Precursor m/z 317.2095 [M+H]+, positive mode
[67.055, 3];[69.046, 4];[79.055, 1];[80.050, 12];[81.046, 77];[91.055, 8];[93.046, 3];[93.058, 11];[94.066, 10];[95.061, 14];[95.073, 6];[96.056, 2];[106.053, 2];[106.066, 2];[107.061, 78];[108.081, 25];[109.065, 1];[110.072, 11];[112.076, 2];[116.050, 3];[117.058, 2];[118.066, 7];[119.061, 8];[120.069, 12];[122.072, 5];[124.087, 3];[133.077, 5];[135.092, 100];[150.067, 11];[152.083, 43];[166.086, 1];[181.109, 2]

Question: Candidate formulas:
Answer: C8H26ClFN10 (+2.5 ppm), C18H27F3O (+2.6 ppm), C16H24N6O (+3.4 ppm), C10H26F2N6O3 (-3.9 ppm); 17 CHNOPSFCl formulas within 10 ppm
Question: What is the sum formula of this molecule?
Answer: C16H24N6O
Question: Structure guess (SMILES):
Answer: CN(Cc1ccnn1CC1CC1)CC1OCCC1c1ncn[nH]1
Question: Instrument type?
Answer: Bruker timsTOF Pro 2
Question: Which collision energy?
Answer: 40 eV
Question: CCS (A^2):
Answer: 172.3
